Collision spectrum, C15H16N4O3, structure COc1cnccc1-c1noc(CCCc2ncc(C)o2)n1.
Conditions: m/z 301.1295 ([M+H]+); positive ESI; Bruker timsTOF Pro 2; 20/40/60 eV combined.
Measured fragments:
>30%: 124.076 [C7H10NO+] | 5-30%: 301.130 [C15H17N4O3+] 120.045 121.041 151.051 135.053 204.077 [C10H10N3O2+] | <5%: 93.045 [C5H5N2+] 136.052 [C6H6N3O+] 152.071 82.066 [C5H8N+] 98.060 [C5H8NO+]
CCS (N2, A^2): 177.2
